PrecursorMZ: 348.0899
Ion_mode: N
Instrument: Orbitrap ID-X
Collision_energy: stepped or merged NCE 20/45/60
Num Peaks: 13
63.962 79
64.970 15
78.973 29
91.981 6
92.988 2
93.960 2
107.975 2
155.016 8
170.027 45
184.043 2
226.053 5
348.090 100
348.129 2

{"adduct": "[M-H]-", "formula": "C17H19NO5S", "smiles": "CC(O)(CNS(=O)(=O)Cc1ccccc1)c1ccc2c(c1)OCO2"}
